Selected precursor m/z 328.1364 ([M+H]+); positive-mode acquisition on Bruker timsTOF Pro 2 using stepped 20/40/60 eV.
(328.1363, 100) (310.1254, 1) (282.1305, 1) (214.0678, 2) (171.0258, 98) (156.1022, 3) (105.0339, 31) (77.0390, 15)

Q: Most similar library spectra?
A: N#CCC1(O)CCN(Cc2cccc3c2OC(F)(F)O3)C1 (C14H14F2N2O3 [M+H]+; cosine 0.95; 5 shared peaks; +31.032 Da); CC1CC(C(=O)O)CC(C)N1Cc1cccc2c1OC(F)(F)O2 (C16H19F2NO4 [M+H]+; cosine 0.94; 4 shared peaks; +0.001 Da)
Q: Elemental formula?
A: C16H19F2NO4
Q: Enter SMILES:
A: C1(C)C(C(=O)O)CCC(C)N1Cc1cccc2c1OC(F)(F)O2
